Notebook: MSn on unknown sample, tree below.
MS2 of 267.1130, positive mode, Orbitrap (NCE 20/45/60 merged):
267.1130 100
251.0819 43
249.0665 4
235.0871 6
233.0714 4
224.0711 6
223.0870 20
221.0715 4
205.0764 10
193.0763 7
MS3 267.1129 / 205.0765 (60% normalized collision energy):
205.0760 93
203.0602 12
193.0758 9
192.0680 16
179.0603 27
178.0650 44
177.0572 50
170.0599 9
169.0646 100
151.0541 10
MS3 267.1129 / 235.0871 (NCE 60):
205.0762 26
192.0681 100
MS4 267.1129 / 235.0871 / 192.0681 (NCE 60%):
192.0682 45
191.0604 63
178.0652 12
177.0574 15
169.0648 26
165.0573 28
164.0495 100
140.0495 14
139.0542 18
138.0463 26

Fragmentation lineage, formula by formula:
C16H15N2O2+, minus C2H6O2 gives C14H9N2+
C16H15N2O2+, minus CH4O gives C15H11N2O+, minus C2H3O gives C13H8N2+
Adduct: [M+H]+
Formula: C16H14N2O2
Class: Benzenoids > Benzene and substituted derivatives
Smiles: COc1ccc(C=C(C#N)c2cccnc2)cc1OC
